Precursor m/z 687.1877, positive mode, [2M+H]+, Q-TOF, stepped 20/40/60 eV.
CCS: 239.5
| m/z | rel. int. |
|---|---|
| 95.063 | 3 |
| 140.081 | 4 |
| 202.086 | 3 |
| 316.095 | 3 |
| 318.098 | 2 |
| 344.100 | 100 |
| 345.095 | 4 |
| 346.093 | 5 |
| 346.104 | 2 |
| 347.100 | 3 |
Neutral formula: C13H15F2N5O2S
Name: 2,5-difluoro-4-methyl-N-[(3R,4S)-4-(1H-1,2,3-triazol-1-yl)pyrrolidin-3-yl]benzene-1-sulfonamide
2D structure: Cc1cc(F)c(S(=O)(=O)NC2CNCC2n2ccnn2)cc1F
